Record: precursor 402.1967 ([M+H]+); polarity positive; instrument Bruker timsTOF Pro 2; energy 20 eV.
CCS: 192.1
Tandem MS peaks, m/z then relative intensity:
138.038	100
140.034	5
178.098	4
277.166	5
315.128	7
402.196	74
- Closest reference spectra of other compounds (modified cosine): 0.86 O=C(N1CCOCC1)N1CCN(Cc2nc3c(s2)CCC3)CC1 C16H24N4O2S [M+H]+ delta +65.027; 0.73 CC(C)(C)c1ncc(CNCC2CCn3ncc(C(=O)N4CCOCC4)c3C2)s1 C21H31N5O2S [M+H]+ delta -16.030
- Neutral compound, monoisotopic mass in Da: 401.1885
- Which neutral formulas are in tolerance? C20H27N5O2S (+2.2 ppm), C19H29ClF5N (-3.6 ppm), C13H30ClFN7O2P (+5.8 ppm); 84 CHNOPSFCl formulas within 10 ppm
- Provide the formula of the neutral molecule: C20H27N5O2S
- Fragmentation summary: 315.128 C16H19N4OS+, 277.166 C14H21N4O2+, 138.038 C7H8NS+
- Which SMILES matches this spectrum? O=C(c1cnn2c1CC(CNCc1cnc(C3CC3)s1)CC2)N1CCOCC1
